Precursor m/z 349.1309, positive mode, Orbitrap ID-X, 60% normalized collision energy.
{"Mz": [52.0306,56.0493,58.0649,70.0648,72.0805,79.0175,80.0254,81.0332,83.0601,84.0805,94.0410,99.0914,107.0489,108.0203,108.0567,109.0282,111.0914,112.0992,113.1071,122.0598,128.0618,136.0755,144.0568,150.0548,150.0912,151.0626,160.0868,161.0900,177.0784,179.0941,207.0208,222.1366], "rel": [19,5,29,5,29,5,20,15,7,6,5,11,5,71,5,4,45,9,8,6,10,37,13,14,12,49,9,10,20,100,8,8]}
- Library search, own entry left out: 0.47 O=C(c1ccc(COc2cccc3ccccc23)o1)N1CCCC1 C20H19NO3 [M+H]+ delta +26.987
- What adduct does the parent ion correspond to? [M+H]+
- Molecular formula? C18H21ClN2O3
- What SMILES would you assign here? CCN1CCN(C(=O)c2ccc(COc3cccc(Cl)c3)o2)CC1
